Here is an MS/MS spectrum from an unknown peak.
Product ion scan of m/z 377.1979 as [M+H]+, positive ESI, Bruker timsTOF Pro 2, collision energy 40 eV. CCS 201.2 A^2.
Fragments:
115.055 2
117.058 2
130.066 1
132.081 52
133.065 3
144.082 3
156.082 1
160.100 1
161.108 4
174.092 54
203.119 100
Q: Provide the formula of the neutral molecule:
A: C22H24N4O2
Q: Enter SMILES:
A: CCc1ccc(-c2noc(CN3CCc4c(cccc4NC(C)=O)C3)n2)cc1
